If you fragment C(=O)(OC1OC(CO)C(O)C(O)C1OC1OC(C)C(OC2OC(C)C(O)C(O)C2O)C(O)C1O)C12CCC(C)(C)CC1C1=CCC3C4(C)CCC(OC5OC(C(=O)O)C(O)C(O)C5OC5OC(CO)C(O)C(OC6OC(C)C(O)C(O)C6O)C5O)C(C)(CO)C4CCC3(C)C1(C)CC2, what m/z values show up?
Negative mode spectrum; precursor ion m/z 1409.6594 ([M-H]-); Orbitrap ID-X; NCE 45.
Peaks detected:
peak_mz,height,ion
71.0136,41,C3H3O2-
85.0291,77,C4H5O2-
99.0084,55,C4H3O3-
101.0244,22,C4H5O3-
113.0242,100,C5H5O3-
